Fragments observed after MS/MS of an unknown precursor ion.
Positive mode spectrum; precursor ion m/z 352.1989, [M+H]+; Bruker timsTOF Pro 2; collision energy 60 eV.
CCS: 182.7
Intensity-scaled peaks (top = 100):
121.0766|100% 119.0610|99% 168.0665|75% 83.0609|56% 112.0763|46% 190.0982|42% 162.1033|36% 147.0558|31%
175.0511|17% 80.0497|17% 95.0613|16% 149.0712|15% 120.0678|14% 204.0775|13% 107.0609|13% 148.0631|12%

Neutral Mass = 351.1907
Fragments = 168.0665 C8H10NO3+; 121.0766 C7H9N2+; 119.0610 C7H7N2+; 112.0763 C6H10NO+; 83.0609 C4H7N2+
Formula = C16H25N5O4
Smiles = C1(C(=O)NCC(=O)N(C)C)CC(=O)N(CCOC)C1c1nccn1C
